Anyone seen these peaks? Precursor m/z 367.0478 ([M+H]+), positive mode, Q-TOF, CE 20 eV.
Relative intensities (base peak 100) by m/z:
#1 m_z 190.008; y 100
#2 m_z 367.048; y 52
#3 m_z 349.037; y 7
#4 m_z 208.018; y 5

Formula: C15H9F3N4O2S
Precursor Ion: C15H10F3N4O2S+
Rdbe: 12
Smiles: O=C(Nc1ccc(OC(F)(F)F)cc1)c1csc(-c2ncccn2)n1
